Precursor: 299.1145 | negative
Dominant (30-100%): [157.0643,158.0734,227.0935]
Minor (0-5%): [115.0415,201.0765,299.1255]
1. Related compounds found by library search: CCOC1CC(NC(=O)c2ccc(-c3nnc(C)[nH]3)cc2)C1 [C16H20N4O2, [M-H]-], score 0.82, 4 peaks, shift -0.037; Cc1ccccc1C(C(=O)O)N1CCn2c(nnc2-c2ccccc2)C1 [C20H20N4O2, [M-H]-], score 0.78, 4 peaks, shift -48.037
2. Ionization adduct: [M-H]-
3. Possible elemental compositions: C12H20ClF3N2O (+0.5 ppm), C15H16N4O3 (-1.5 ppm), C9H21ClN4O5 (+5.8 ppm); 36 CHNOPSFCl formulas within 10 ppm
4. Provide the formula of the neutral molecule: C15H16N4O3
5. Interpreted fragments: 227.0935 C12H11N4O-; 158.0734 C9H8N3-; 157.0643 C11H9O-
6. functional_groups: carboxylic acid; amide; benzene ring
7. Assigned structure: c1cc(C(=O)NC2CC(C(=O)O)C2)ccc1-c1nnc(C)[nH]1
8. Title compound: (1s,3s)-3-[4-(5-methyl-4H-1,2,4-triazol-3-yl)benzamido]cyclobutane-1-carboxylic acid
9. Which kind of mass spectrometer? Bruker timsTOF Pro 2
10. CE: 40 eV
11. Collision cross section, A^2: 175.7
